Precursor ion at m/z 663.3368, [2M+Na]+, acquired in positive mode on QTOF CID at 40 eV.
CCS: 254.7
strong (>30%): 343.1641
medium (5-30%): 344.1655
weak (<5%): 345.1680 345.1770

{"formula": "C17H24N2O4"}
